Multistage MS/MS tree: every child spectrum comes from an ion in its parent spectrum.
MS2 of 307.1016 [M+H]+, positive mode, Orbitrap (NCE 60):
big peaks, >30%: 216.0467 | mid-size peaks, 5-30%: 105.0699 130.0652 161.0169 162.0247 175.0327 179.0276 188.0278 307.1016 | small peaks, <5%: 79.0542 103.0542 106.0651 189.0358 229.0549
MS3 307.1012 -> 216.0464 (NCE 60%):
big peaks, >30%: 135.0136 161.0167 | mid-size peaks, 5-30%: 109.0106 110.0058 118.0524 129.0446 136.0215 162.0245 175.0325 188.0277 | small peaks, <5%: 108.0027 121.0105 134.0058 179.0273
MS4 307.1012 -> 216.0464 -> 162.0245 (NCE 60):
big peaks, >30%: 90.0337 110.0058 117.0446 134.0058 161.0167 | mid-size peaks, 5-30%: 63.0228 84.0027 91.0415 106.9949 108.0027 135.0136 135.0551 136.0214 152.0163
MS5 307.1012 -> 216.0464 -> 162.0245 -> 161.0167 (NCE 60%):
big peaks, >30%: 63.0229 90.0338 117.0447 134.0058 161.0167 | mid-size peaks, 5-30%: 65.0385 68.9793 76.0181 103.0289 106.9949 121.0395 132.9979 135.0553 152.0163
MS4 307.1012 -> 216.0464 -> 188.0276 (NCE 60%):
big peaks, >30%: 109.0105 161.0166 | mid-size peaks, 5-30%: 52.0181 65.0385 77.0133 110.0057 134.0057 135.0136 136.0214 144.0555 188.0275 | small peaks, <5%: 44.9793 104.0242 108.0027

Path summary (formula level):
C17H15N4S+ -(C7H7)-> C10H8N4S+ -(C2H2N2)-> C8H6N2S+ -(H)-> C8H5N2S+
C17H15N4S+ -(C7H7)-> C10H8N4S+ -(CH2N)-> C9H6N3S+
1. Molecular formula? C17H14N4S
2. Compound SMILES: c1ccc(CCc2nc3nccc(-c4ccsc4)n3n2)cc1
3. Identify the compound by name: EiM08-30574
